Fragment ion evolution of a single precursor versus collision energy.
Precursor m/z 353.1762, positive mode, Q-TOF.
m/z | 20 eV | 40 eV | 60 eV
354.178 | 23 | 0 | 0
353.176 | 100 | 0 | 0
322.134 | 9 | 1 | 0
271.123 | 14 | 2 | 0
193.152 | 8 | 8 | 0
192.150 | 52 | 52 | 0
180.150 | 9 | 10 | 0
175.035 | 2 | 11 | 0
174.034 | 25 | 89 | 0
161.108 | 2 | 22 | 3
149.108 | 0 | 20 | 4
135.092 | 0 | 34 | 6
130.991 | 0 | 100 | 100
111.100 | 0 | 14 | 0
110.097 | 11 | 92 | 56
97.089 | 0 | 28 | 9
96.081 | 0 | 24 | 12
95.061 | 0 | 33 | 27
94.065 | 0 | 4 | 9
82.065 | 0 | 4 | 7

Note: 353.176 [C15H25N6O2S+] is the top peak at low CE, replaced by 130.991 [C3H3N2O2S+] once the energy is high.
adduct: [M+H]+
fragments: 271.123 C11H19N4O2S+, 192.150 C11H18N3+, 161.108 C10H13N2+, 149.108 C9H13N2+, 135.092 C8H11N2+, 130.991 C3H3N2O2S+, 110.097 C7H12N+, 97.089 C6H11N+
formula: C15H24N6O2S
smiles: CN1CCCC(CN(C)S(=O)(=O)c2c[nH]cn2)C1c1ccnn1C
name: N-methyl-N-{[(2R,3S)-1-methyl-2-(1-methyl-1H-pyrazol-5-yl)piperidin-3-yl]methyl}-1H-imidazole-4-sulfonamide
